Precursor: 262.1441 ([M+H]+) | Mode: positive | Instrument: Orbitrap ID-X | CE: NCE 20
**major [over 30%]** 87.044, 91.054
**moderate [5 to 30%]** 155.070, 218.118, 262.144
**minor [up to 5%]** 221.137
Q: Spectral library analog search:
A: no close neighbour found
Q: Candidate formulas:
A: C15H19NO3 (+1.3 ppm), C8H19N7OS (-1.4 ppm), C13H21F2NS (+2.1 ppm), C12H20FNO4 (-3.1 ppm), C10H20ClN5O (+4.5 ppm)
Q: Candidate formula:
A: C15H19NO3
Q: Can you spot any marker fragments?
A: 91.054 = benzyl/tropylium
Q: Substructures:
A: amide; benzene ring
Q: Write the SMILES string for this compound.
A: CC1(C2(C(=O)NCc3ccccc3)CC2)OCCO1
